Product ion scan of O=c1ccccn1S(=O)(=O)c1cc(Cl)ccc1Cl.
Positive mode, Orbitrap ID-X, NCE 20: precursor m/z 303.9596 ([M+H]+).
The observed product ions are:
62.018 52
95.036 100 C5H5NO+
208.922 959 C6H3Cl2O2S+
223.944 90
303.960 999 C11H8Cl2NO3S+
